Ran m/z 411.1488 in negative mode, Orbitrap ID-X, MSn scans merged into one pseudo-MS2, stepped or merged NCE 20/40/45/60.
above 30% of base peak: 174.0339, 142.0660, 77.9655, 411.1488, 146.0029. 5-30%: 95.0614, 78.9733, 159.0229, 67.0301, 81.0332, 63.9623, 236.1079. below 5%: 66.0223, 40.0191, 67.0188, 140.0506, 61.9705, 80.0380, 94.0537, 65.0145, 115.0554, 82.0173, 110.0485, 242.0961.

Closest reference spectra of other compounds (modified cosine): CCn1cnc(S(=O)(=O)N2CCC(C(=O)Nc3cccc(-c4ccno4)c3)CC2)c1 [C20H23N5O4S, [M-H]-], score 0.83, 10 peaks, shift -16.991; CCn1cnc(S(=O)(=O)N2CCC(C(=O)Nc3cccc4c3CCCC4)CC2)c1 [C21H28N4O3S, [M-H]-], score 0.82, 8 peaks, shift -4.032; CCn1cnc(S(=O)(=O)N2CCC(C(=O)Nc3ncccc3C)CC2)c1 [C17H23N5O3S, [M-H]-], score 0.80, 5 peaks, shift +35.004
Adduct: [M-H]-
Which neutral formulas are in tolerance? C17H29FO8S (-1.6 ppm), C21H24N4O3S (-2.0 ppm), C17H27ClF2N2O5 (-3.8 ppm), C21H29FO3S2 (+4.5 ppm); 82 CHNOPSFCl formulas within 5 ppm
Provide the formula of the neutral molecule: C21H24N4O3S
Annotate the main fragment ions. 174.0339 C5H8N3O2S-, 159.0229 C5H7N2O2S-, 146.0029 C3H4N3O2S-, 142.0660 C10H8N-, 95.0614 C5H7N2-, 78.9733 HNO2S-, 77.9655 NO2S-, 67.0301 C3H3N2-
2D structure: O=C(Nc1cccc2ccccc12)C1CCN(S(=O)(=O)c2cn(CC)cn2)CC1
Identify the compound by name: 1-[(1-ETHYL-1H-IMIDAZOL-4-YL)SULFONYL]-N-(NAPHTHALEN-1-YL)PIPERIDINE-4-CARBOXAMIDE
